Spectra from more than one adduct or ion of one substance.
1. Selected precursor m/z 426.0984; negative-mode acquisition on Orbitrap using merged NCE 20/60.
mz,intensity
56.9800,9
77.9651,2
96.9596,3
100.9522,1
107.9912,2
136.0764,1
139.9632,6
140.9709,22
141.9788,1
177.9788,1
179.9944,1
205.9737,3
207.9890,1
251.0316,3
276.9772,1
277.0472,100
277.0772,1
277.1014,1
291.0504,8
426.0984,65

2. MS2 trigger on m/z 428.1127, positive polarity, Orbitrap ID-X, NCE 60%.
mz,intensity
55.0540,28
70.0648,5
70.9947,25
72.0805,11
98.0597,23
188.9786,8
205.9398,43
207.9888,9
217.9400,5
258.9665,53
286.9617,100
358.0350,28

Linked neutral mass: 427.1057 from 426.0984 as [M-H]-; 427.1054 from 428.1127 as [M+H]+
formula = C18H25N3O3S3
fragments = from the [M+H]+ precursor, 358.0350 C13H16N3O3S3+; 258.9665 C8H7N2O2S3+; 98.0597 C5H8NO+; 72.0805 C4H10N+; 55.0540 C4H7+
smiles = C1CCN(C(=O)c2sc(-c3csc(S(=O)(=O)NC(C)(C)CC)c3)nc2C)C1
name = 4-[4-METHYL-5-(PYRROLIDINE-1-CARBONYL)-1,3-THIAZOL-2-YL]-N-(2-METHYLBUTAN-2-YL)THIOPHENE-2-SULFONAMIDE
